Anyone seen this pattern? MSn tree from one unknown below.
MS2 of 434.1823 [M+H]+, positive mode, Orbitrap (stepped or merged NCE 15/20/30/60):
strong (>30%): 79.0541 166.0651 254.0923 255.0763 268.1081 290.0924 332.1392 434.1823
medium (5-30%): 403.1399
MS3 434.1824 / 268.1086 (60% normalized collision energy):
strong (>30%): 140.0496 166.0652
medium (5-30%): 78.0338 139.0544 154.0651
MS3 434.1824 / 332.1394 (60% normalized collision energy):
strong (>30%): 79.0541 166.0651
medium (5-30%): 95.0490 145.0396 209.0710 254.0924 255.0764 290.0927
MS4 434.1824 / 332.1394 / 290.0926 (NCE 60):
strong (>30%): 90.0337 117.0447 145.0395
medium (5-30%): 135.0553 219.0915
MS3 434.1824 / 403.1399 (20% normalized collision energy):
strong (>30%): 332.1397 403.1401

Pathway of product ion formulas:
C23H24N5O4+, minus C8H10N2O2 gives C15H14N3O2+
C23H24N5O4+, minus C3H6N2O2 gives C20H18N3O2+, minus C3H6 gives C17H12N3O2+
C23H24N5O4+, minus CH5N gives C22H19N4O4+
Molecular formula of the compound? C23H23N5O4. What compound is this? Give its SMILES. Cc1ccc(-c2cc(C(=O)NCC3CCCC34NC(=O)NC4=O)c3c(C)noc3n2)cc1.
